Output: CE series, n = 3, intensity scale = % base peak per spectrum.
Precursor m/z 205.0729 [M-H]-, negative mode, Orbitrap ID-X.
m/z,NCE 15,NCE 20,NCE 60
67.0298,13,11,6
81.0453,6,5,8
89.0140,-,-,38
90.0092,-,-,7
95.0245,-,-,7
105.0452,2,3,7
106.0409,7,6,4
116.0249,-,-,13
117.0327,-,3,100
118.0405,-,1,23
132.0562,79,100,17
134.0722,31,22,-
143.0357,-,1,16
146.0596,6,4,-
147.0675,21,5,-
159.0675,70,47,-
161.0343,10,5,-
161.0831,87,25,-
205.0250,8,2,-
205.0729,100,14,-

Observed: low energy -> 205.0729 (C9H9N4O2-) base peak; high energy -> 117.0327 (C6H3N3-) base peak.
fragments: 161.0831 C8H9N4-, 159.0675 C8H7N4-, 147.0675 C7H7N4-, 143.0357 C7H3N4-, 132.0562 C7H6N3-, 118.0405 C6H4N3-, 117.0327 C6H3N3-, 116.0249 C6H2N3-
formula: C9H10N4O2
smiles: Cn1cc(-c2ccn(CC(=O)O)n2)cn1
